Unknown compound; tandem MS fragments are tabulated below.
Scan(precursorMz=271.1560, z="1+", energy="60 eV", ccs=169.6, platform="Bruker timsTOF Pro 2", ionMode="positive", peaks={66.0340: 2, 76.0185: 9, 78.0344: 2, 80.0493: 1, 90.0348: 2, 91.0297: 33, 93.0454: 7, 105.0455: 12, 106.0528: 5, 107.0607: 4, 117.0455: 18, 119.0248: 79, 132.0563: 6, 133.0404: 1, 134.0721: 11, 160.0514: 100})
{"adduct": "[M+H]+", "formula": "C15H18N4O", "smiles": "CC1CC1C1CC1NC(=O)Nc1ccc2nccn2c1"}
